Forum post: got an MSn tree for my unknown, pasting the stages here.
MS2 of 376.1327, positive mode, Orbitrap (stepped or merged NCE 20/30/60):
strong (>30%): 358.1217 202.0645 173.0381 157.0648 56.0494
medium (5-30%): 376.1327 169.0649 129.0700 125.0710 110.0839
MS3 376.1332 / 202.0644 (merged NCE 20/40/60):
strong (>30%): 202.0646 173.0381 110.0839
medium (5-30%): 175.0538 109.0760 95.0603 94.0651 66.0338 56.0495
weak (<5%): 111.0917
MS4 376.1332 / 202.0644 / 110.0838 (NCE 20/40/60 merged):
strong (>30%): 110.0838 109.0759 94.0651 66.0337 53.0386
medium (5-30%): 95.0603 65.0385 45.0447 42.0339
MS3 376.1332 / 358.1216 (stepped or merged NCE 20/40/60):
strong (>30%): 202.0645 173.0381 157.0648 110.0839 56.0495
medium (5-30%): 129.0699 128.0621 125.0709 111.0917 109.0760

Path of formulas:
C18H22N3O4S+, minus C11H10O2 gives C7H12N3O2S+, minus CH2NO2S gives C6H10N2+
C18H22N3O4S+, minus H2O gives C18H20N3O3S+
1. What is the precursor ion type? [M+H]+
2. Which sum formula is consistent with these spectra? C18H21N3O4S
3. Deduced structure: Cc1nn(C)c(C)c1S(=O)(=O)N1CCC2(CC1)OC(=O)c1ccccc12
